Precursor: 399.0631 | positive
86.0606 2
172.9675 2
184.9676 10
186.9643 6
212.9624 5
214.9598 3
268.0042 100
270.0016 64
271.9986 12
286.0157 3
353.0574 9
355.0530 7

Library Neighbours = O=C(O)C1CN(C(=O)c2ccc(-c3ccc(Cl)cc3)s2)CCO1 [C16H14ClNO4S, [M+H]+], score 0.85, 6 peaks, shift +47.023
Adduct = [M+H]+
Neutral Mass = 398.0549
Formula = C16H16Cl2N4O4
Fragments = 353.0574 C15H15Cl2N4O2+, 268.0042 C11H8Cl2N3O+
Neutral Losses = CH2O2 (formic acid (or H2O + CO)) to 353.0574
Name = 4-[1-(2,6-dichlorophenyl)-5-ethyl-1H-1,2,4-triazole-3-carbonyl]morpholine-2-carboxylic acid
Smiles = CCc1nc(C(=O)N2CCOC(C(=O)O)C2)nn1-c1c(Cl)cccc1Cl
Instrument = Bruker timsTOF Pro 2
Collision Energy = 40 eV
Ccs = 184.8
